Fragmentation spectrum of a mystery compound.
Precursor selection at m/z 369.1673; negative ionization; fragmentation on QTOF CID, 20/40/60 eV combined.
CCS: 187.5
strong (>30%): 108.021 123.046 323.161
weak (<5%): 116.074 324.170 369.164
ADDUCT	[M+HCOO]-
NEUTRAL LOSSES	CH2O2 (formic acid from the adduct) to 323.161
FORMULA	C16H24N2O5
SMILES	COc1cccc(OC(C)CNC(=O)N2CCOC(CO)C2)c1
